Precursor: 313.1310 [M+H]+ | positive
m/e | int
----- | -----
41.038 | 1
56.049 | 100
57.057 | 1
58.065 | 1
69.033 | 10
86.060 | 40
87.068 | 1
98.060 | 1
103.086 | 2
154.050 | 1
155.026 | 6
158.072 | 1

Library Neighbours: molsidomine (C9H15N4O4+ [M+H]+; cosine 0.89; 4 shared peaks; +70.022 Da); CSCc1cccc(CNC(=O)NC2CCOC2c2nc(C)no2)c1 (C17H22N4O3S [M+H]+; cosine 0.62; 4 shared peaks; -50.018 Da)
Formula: C15H21ClN2O3
Name: 4-(4-Chloro-2-methylphenoxy)-N-(4-morpholinyl)butanamide
Smiles: Cc1cc(Cl)ccc1OCCCC(=O)NN1CCOCC1
Instrument: Orbitrap ID-X
Collision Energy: NCE 60
